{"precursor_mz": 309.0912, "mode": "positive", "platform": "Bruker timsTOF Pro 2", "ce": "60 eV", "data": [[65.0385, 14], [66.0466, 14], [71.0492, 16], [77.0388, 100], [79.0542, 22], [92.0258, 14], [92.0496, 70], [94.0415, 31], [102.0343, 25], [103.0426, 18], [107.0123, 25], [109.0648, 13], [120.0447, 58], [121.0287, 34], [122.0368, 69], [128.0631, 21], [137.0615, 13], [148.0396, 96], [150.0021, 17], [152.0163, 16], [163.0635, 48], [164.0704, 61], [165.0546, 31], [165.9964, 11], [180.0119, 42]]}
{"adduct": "[M+H]+", "formula": "C14H16N2O4S", "smiles": "c1(-c2nnc(SC3CCOC3)o2)ccc(OC)c(OC)c1"}
